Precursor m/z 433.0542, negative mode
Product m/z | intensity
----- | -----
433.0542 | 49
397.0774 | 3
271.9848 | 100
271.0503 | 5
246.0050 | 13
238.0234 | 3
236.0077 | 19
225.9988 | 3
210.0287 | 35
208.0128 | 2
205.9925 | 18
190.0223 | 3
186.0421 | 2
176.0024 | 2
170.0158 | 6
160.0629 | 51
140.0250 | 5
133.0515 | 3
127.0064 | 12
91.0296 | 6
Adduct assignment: [M-H]-. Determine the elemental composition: C17H10ClF3N8O. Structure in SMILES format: O=C(Nc1ccc(-n2nccn2)nc1)c1cnn(-c2ncccc2Cl)c1C(F)(F)F. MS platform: Bruker timsTOF Pro 2. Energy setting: 20/40/60 eV combined. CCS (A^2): 198.7.
